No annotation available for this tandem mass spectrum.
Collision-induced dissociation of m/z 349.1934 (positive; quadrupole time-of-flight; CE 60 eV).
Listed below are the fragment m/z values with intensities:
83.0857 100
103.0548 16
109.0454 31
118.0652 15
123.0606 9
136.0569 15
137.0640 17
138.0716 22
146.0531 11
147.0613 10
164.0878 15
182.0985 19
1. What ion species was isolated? [M+H]+
2. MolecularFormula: C19H25FN2O3
3. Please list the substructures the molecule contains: amide; benzene ring; morpholine; aryl fluoride
4. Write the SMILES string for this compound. O=C(NCC(=O)N1CCOC(c2cccc(F)c2)C1)C1CCCCC1
